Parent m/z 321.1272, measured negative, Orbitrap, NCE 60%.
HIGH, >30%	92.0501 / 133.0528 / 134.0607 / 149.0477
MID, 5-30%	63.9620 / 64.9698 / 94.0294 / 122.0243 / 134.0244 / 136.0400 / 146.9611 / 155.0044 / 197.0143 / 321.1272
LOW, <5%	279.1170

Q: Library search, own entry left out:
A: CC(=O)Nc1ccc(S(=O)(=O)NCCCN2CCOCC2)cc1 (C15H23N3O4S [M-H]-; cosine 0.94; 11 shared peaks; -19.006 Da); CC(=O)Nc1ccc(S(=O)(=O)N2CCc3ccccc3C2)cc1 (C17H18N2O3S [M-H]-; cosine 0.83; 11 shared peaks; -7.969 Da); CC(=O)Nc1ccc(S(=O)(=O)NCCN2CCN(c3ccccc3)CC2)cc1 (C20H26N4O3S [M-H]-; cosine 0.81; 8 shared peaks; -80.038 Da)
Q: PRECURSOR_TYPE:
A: [M-H]-
Q: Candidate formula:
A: C16H22N2O3S
Q: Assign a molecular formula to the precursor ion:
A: C16H21N2O3S-
Q: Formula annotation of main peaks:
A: 134.0607 C8H8NO-; 133.0528 C8H7NO-; 92.0501 C6H6N-; 64.9698 HO2S-; 63.9620 O2S-
Q: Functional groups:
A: amide, sulfonamide, benzene ring
Q: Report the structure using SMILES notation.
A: CC(=O)Nc1ccc(S(=O)(=O)NCC2CC3CCC2C3)cc1
Q: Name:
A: N-(4-{[(bicyclo[2.2.1]hept-2-ylmethyl)amino]sulfonyl}phenyl)acetamide
